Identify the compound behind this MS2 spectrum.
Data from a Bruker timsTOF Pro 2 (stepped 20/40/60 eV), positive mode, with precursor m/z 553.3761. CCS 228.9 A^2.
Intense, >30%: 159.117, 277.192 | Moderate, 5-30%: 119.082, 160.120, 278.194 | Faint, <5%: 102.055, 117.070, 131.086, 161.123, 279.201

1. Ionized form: [2M+H]+
2. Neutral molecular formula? C16H24N2O2
3. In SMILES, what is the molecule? COC(CN)C(=O)NC(C)c1ccc2c(c1)CCCC2
4. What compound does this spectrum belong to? 3-amino-2-methoxy-N-[1-(5,6,7,8-tetrahydronaphthalen-2-yl)ethyl]propanamide
